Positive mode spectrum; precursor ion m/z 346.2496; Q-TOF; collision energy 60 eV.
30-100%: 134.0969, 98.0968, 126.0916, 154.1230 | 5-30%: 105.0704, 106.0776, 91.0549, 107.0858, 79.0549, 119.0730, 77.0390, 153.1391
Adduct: [M+H]+
Formula: C20H31N3O2
Smiles: Cc1cc(C)cc(NCCC(=O)NCCCN2CCCCCC2=O)c1
